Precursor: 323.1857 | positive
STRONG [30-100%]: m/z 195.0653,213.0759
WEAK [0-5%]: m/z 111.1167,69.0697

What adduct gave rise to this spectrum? [M+H]+. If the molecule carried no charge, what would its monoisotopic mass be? 322.1780. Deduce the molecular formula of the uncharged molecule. C18H26O5. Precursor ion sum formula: C18H27O5+. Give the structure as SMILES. COc1cc(OC)c(C(=O)OC2CC(C)CC(C)C2)cc1OC. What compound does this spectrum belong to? 3,5-dimethylcyclohexyl 2,4,5-trimethoxybenzoate. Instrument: Orbitrap ID-X. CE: NCE 20%.
